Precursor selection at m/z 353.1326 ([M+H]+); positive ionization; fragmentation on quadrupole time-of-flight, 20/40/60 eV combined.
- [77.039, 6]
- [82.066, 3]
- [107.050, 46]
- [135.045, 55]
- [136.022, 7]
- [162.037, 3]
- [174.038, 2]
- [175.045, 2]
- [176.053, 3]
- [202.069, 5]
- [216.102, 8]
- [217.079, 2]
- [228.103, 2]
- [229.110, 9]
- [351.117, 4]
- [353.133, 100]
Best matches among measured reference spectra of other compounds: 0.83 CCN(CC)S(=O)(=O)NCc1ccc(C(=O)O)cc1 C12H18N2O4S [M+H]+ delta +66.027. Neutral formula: C20H20N2O2S. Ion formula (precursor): C20H21N2O2S+. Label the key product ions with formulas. 216.102 C13H14NO2+; 136.022 C7H6NS+; 135.045 C8H7O2+; 107.050 C7H7O+; 77.039 C6H5+. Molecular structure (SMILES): c1(CN2CCC(c3nc4ccccc4s3)CC2)ccc(C(=O)O)cc1.
